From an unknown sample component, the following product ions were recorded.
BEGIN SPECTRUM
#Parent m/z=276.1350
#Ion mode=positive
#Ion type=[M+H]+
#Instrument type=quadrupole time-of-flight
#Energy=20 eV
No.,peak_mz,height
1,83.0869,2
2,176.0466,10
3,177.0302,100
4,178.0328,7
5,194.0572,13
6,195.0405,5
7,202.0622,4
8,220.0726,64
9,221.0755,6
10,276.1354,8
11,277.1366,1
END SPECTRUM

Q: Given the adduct [M+H]+, what is the neutral mass? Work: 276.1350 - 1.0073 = 275.1277 Da.
My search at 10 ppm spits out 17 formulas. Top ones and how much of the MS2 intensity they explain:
C11H18FN3O4 -1.5 ppm, 91%
C14H17N3O3 +2.7 ppm, 91%
C12H22NO4P -3.3 ppm, 91%
Coverage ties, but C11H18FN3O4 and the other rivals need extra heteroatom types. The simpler C14H17N3O3 is right (+2.7 ppm; RDBE 8).
Fragment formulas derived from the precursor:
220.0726 C10H10N3O3+, loss of C4H8
202.0622 C10H8N3O2+, loss of C4H10O
194.0572 C8H8N3O3+, loss of C6H10
177.0302 C8H5N2O3+, loss of C6H13N
176.0466 C8H6N3O2+, loss of C6H12O
Each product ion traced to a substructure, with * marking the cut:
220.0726 *C(C)NC(=O)c1c(C)oc2nc[nH]c(=O)c12
194.0572 *NC(=O)c1c(C)oc2nc[nH]c(=O)c12
177.0302 *C(=O)c1c(C)oc2nc[nH]c(=O)c12
So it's Cc1oc2nc[nH]c(=O)c2c1C(=O)NC(C)CC1CC1, which fits C14H17N3O3.
